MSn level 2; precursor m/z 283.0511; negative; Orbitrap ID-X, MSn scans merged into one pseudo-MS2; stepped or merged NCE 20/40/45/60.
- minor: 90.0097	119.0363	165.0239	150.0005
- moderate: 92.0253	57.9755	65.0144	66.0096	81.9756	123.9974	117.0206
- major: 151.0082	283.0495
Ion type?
[M-H]-
Computed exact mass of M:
284.0579
Candidate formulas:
C10H18ClFN2S2 (-0.1 ppm), C10H12N4O4S (+1.6 ppm), C11H13F4O2P (-1.9 ppm), C13H9ClN6 (+2.3 ppm), C8H14F2N4OS2 (+2.3 ppm); 25 CHNOPSFCl formulas within 5 ppm
Best-fit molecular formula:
C10H12N4O4S
Give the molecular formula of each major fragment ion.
151.0082 C5H3N4S-
Propose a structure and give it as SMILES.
OCC1OC(n2cnc3c(=S)nc[nH]c32)C(O)C1O
